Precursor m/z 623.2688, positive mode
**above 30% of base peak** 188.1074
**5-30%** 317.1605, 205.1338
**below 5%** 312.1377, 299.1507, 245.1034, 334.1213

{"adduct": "[2M+H]+", "formula": "C14H21N3O3S", "fragments": "312.1377 C14H22N3O3S+, 205.1338 C12H17N2O+, 188.1074 C12H14NO+", "smiles": "CCNS(=O)(=O)NCc1ccc(CN2CCCC2=O)cc1", "instrument": "Bruker timsTOF Pro 2", "collision_energy": "40 eV", "ccs": "233.4"}
